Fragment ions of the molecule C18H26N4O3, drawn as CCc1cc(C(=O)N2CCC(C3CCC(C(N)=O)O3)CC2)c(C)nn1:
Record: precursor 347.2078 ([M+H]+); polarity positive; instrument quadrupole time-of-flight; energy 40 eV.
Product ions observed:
strong (>30%): 151.0873 347.2085 123.0924
medium (5-30%): 197.1291 149.0716 302.1870 91.0548 77.0397 152.0969 178.0981 167.0824 96.0452
weak (<5%): 121.0767 166.0980 122.0847 180.1024 108.0690 108.0812 94.0531 122.0481
